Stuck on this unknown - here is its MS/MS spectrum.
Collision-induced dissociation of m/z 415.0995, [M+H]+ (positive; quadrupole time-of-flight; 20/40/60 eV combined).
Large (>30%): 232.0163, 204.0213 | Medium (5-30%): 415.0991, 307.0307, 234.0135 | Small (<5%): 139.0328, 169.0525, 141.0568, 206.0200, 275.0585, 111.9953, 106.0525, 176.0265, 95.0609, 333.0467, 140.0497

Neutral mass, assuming [M+H]+: 415.0995 - 1.0073 = 414.0922 Da.
Neutral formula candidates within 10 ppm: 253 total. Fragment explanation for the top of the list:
C15H16F2N6O4S +0.1 ppm, 100%
C13H19ClN10S2 -0.5 ppm, 100%
C20H19ClN4O2S +1.2 ppm, 100%
C23H12F2N4O2 -1.5 ppm, 100%
C12H15ClN10O5 +1.6 ppm, 100%
C20H19ClN4O2S or C13H19ClN10S2? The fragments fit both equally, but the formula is C20H19ClN4O2S (+1.2 ppm, RDBE 13).
MS2 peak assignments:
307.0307 C14H12ClN2O2S+, loss of C6H8N2
232.0163 C12H7ClNO2+, loss of C8H13N3S
204.0213 C11H7ClNO+, loss of C9H13N3OS
139.0328 C6H7N2S+, loss of C14H13ClN2O2
Fragment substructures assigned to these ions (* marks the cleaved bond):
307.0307 *SCCN(*)C(=O)c1ccc(Oc2ccc(Cl)cn2)cc1
232.0163 *C(=O)c1ccc(Oc2ccc(Cl)cn2)cc1
204.0213 *c1ccc(Oc2ccc(Cl)cn2)cc1
139.0328 *SCC(*)c1cnn(C)c1
Conclusion: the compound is Cn1cc(C2CSCCN2C(=O)c2ccc(Oc3ccc(Cl)cn3)cc2)cn1, formula C20H19ClN4O2S.
